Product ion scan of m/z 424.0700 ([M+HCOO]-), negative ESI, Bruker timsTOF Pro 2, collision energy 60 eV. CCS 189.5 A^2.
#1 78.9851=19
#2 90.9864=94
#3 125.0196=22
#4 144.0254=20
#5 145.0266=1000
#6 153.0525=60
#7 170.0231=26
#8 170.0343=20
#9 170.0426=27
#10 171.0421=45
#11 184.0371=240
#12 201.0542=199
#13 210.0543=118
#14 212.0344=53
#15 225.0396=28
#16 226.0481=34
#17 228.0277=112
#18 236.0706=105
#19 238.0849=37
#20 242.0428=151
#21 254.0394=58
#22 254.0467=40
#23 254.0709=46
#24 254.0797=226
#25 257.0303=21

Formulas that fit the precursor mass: C16H15FN3O5P (-4.1 ppm), C15H16F3NO5S (+4.4 ppm), C14H20ClFN3O2PS (+8.3 ppm); 145 CHNOPSFCl formulas within 10 ppm
Candidate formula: C15H16F3NO5S
Write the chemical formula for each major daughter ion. 254.0797 C13H11F3NO-; 238.0849 C13H11F3N-; 228.0277 C10H5F3NO2-; 226.0481 C11H7F3NO-; 210.0543 C11H7F3N-; 184.0371 C9H5F3N-; 145.0266 C7H4F3-; 90.9864 C2H3O2S-
Calc. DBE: 7
Structural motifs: ester, amide, sulfone, methoxy, benzene ring, trifluoromethyl
Which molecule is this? methyl 1,1-dioxo-4-[4-(trifluoromethyl)benzamido]-1lambda6-thiane-4-carboxylate
Candidate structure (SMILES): COC(=O)C1(NC(=O)c2ccc(C(F)(F)F)cc2)CCS(=O)(=O)CC1
